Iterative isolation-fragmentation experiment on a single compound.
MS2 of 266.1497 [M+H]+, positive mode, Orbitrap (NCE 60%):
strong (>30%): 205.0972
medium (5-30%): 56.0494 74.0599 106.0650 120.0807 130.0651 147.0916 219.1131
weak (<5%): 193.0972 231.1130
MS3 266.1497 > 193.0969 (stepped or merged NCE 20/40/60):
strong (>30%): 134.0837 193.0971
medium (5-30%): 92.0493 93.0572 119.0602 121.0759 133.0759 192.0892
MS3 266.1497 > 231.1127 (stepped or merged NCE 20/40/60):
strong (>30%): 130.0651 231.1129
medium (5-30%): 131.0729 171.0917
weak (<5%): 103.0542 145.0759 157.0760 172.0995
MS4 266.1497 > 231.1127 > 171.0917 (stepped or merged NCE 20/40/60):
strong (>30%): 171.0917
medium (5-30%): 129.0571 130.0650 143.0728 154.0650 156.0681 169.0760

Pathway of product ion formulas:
C13H20N3O3+ -(C3H7NO)-> C10H13N2O2+
C13H20N3O3+ -(H5NO)-> C13H15N2O2+ -(C2H4O2)-> C11H11N2+
{"formula": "C13H19N3O3", "smiles": "NCC(O)CNc1ccc(N2CCOCC2=O)cc1"}
